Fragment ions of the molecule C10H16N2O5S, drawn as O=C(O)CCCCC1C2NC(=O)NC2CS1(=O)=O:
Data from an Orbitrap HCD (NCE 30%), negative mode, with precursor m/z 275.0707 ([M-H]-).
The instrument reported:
Peak: 41.998, Intensity: 0.18 <CNO->
Peak: 63.962, Intensity: 0.08 <O2S->
Peak: 64.970, Intensity: 0.03 <HO2S->
Peak: 78.985, Intensity: 0.07 <CH3O2S->
Peak: 96.045, Intensity: 0.05 <C5H6NO->
Peak: 107.086, Intensity: 0.07 <C8H11->
Peak: 115.076, Intensity: 0.19 <C6H11O2->
Peak: 150.092, Intensity: 0.90 <C9H12NO->
Peak: 151.076, Intensity: 0.07 <C9H11O2->
Peak: 168.102, Intensity: 1.00 <C9H14NO2->
Peak: 171.048, Intensity: 0.09 <C8H11O2S->
Peak: 179.037, Intensity: 0.06 <C6H11O4S->
Peak: 184.097, Intensity: 0.07 <C9H14NO3->
Peak: 188.074, Intensity: 0.22 <C8H14NO2S->
Peak: 194.081, Intensity: 0.15 <C10H12NO3->
Peak: 211.108, Intensity: 0.12 <C10H15N2O3->
Peak: 214.053, Intensity: 0.12 <C9H12NO3S->
Peak: 215.037, Intensity: 0.03 <C9H11O4S->
Peak: 232.064, Intensity: 0.24 <C9H14NO4S->
Peak: 275.070, Intensity: 0.09 <C10H15N2O5S->
